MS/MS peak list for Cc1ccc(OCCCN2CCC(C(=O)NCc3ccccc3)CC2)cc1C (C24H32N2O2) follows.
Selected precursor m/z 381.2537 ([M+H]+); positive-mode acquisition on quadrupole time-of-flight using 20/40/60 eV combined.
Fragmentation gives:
# m/z	rel_int
381.2544	100
274.1803	24
259.1804	5
231.1495	17
163.1123	5
152.1076	6
135.0812	8
126.0921	38
124.1128	5
124.0764	3
108.0817	4
105.0705	4
98.0971	18
96.0814	10
91.0548	23
82.0657	3
Ion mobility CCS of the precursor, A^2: 195.2
